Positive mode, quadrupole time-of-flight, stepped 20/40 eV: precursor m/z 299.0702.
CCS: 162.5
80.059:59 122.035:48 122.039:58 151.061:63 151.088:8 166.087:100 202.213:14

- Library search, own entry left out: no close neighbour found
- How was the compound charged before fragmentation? [M+H]+
- Composition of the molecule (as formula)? C12H14N2O5S
- Identify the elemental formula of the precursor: C12H15N2O5S+
- Annotated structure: COc1cccc(S(=O)(=O)Nc2cnoc2C)c1OC
